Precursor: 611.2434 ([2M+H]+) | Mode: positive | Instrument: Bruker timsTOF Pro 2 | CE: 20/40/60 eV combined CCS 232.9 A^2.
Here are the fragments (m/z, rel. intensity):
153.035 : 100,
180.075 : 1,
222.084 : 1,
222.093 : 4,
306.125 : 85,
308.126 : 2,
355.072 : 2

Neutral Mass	305.1176
Formula	C15H16FN3O3
Fragments	306.125 C15H17FN3O3+
Groups	amide; methoxy; benzene ring; pyrrolidine; aryl fluoride
Smiles	COc1ccc(C(=O)N2CCCC2c2noc(C)n2)c(F)c1
